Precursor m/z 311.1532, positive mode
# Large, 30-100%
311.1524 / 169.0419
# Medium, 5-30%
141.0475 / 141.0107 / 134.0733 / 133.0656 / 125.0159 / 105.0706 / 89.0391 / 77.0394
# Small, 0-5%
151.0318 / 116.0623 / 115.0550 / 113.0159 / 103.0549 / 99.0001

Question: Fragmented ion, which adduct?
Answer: [M+H]+
Question: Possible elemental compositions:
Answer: C14H28ClO3P (-1.7 ppm), C16H23ClN2O2 (+3.6 ppm), C12H21F3N4S (+6.5 ppm), C11H21ClF2N6 (-8.1 ppm); 30 CHNOPSFCl formulas within 10 ppm
Question: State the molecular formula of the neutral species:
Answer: C16H23ClN2O2
Question: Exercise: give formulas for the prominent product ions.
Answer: 169.0419 C9H10ClO+, 141.0107 C7H6ClO+, 125.0159 C7H6Cl+, 105.0706 C8H9+, 77.0394 C6H5+
Question: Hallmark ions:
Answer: 125.0159 = chlorobenzyl, 77.0394 = phenyl
Question: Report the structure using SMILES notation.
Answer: CCOc1cccc(Cl)c1CN1CCCN(C(C)=O)CC1
Question: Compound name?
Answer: 1-{4-[(2-chloro-6-ethoxyphenyl)methyl]-1,4-diazepan-1-yl}ethan-1-one
Question: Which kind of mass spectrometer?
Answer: Bruker timsTOF Pro 2
Question: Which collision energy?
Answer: 20/40/60 eV combined
